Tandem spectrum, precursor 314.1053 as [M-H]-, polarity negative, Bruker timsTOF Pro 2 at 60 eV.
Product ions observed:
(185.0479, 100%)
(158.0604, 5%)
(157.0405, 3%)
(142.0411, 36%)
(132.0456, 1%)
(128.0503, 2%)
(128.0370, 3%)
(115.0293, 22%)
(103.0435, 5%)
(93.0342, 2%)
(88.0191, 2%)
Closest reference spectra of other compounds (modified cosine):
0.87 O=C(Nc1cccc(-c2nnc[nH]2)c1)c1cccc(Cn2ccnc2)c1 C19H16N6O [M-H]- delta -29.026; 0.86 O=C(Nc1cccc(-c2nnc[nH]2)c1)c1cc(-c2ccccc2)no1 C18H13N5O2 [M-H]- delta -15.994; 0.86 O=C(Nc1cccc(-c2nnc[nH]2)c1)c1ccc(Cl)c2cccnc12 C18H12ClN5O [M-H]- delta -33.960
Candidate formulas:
C8H22N5O4PS (-1.4 ppm), C18H13N5O (+1.8 ppm), C17H18ClN3O (-4.0 ppm); 41 CHNOPSFCl formulas within 10 ppm
What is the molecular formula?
C18H13N5O
Unsaturation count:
15
Assigned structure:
O=C(Nc1cccc(-c2nnc[nH]2)c1)c1cccc2cccnc12
